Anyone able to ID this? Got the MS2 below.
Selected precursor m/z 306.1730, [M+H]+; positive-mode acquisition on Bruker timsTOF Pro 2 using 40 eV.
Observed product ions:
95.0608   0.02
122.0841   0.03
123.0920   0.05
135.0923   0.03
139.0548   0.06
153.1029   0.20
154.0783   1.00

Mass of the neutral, [M+H]+ basis: 306.1730 - 1.0073 = 305.1657 Da
How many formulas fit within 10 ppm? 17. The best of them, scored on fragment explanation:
C15H20FN5O +1.8 ppm, 100%
C12H21F2N5O2 -2.0 ppm, 100%
C15H23N5S -5.5 ppm, 100%
Both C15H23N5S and C15H20FN5O rationalize the MS/MS pattern to the same extent, and the correct formula is C15H20FN5O (+1.8 ppm, RDBE 8).
Sub-formulas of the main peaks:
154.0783 C7H9FN3+, loss of C8H12N2O
153.1029 C8H13N2O+, loss of C7H8FN3
123.0920 C7H11N2+, loss of C8H10FN3O
Substructures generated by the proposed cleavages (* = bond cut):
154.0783 *CNc1ncnc(CC)c1F
153.1029 *C1CCOC1c1ccnn1C
Verdict: CCc1ncnc(NCC2CCOC2c2ccnn2C)c1F (formula C15H20FN5O).
